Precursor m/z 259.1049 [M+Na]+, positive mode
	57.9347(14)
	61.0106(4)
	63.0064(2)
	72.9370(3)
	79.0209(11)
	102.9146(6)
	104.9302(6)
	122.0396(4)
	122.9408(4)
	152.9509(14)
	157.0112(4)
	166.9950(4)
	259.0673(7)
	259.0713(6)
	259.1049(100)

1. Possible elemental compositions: C10H18F2N2S (-0.8 ppm), C12H16N2O3 (-1.7 ppm), C7H17ClN6O (+1.9 ppm), C6H17N6O2P (+2.6 ppm)
2. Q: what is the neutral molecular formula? C12H16N2O3
3. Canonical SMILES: CC(C)(C)NC(=O)Nc1cccc(C(=O)O)c1
4. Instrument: Orbitrap ID-X, MSn scans merged into one pseudo-MS2
5. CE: stepped or merged NCE 20/30/40/60
